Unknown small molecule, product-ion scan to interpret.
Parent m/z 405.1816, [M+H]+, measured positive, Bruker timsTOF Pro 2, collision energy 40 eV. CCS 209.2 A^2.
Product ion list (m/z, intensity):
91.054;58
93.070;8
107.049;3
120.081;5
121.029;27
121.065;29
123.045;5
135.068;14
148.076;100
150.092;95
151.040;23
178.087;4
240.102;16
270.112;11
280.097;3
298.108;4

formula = C24H24N2O4
smiles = COc1ccc(C)cc1NC(=O)COc1ccccc1C(=O)NCc1ccccc1
